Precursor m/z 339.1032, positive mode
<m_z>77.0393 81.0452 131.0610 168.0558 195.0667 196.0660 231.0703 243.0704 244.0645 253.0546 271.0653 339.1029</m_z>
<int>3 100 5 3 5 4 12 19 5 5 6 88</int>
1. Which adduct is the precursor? [M+H]+
2. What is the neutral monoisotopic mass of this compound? 338.0950
3. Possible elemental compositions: C16H14N6OS (+2.8 ppm), C14H17F3O6 (-5.3 ppm), C14H24Cl2N2OS (-8.0 ppm); 93 CHNOPSFCl formulas within 10 ppm
4. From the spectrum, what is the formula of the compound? C16H14N6OS
5. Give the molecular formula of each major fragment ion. 271.0653 C13H11N4OS+; 243.0704 C12H11N4S+; 231.0703 C11H11N4S+; 195.0667 C11H7N4+; 81.0452 C4H5N2+
6. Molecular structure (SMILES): CSc1nn(-c2ccccc2)c(NC(=O)Cn2cccn2)c1C#N
7. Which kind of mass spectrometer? Bruker timsTOF Pro 2
8. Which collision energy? 20/40/60 eV combined
